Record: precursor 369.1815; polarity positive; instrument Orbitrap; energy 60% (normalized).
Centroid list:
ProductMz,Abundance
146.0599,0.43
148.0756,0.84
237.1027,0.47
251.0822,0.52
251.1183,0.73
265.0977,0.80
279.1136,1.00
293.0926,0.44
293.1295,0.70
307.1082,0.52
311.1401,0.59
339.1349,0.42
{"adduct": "[M+H]+", "formula": "C21H24N2O4", "smiles": "CCOc1ccc(-c2cn(C)nc2-c2cc(OC)c(OC)c(OC)c2)cc1", "name": "Tubulin inhibitor 1"}
